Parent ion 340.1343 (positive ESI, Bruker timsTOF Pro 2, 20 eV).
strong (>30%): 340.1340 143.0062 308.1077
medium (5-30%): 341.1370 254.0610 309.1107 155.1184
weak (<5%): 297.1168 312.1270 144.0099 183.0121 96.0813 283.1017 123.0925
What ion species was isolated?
[M+H]+
Based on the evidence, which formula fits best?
C15H19ClFN5O
Label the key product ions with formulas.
308.1077 C14H16ClFN5+; 254.0610 C10H10ClFN5+; 143.0062 C7H5ClF+
Which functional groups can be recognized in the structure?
methoxy, benzene ring, piperidine, aryl fluoride, aryl chloride
Proposed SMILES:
COCC1CCCN(c2nnnn2Cc2ccc(F)c(Cl)c2)C1
